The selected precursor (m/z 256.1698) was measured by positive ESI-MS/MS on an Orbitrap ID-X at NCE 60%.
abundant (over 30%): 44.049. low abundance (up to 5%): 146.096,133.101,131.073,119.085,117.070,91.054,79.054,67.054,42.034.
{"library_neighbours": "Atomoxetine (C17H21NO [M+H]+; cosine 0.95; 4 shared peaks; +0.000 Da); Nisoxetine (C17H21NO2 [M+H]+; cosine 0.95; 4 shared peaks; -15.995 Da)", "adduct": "[M+H]+", "formula": "C17H21NO"}
